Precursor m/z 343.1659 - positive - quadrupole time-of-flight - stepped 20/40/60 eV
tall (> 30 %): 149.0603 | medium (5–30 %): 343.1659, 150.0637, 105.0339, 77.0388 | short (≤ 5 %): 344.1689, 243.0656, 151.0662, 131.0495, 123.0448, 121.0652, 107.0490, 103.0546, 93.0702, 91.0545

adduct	[M+H]+
formula	C19H22N2O4
smiles	O=C(c1ccoc1)N1CCC(NCc2cccc3c2OCCO3)CC1
